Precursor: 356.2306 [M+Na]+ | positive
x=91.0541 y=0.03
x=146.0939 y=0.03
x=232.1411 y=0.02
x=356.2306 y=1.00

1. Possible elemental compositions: C19H31N3O2 (-0.7 ppm), C12H31N9S (-2.8 ppm), C12H28FN9O (+3.9 ppm), C16H32FN3O3 (-4.2 ppm); 5 CHNOPSFCl formulas within 5 ppm
2. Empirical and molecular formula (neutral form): C19H31N3O2
3. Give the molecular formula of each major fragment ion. 91.0541 C7H7+
4. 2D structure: CC(C)c1noc(C2(NC(=O)CCC3CCCC3)CCCCC2)n1
5. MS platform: Orbitrap ID-X
6. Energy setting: NCE 20%
